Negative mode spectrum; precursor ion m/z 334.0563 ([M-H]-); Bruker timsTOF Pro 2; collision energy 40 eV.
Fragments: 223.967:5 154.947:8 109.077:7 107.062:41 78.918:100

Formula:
C15H18BrN3O
Informative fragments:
78.918 = bromide
Resolved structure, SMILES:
C1CC(C#N)CCN1C(=O)NC(C)c1ccc(Br)cc1
